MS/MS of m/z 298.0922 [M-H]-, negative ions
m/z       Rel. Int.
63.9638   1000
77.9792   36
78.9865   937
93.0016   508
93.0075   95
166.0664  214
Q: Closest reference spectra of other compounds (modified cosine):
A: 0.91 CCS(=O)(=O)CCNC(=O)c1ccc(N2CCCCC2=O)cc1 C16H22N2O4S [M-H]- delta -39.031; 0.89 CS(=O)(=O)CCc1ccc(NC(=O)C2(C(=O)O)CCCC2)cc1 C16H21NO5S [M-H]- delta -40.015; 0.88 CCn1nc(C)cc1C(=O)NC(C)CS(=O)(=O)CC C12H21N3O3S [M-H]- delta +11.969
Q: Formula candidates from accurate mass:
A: C14H18FNO3S (+1.1 ppm), C9H19ClFN5OS (+4.0 ppm), C7H15F2N7O2S (+6.3 ppm), C14H13N5O3 (-7.9 ppm); 33 CHNOPSFCl formulas within 10 ppm
Q: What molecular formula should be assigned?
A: C14H18FNO3S
Q: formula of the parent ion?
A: C14H17FNO3S-
Q: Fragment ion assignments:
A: 93.0016 C2H5O2S-, 78.9865 CH3O2S-, 63.9638 O2S-
Q: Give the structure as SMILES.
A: O=C(CCc1cccc(F)c1)NC1CCCS(=O)(=O)C1
Q: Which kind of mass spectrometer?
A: Bruker timsTOF Pro 2
Q: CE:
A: 40 eV
Q: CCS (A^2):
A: 170.9
